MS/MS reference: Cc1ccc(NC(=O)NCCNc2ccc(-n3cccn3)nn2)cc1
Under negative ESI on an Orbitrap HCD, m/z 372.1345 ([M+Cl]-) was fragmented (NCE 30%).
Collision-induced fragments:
41.998	324	CNO-
203.104	768	C9H11N6-
229.083	999	C10H9N6O-
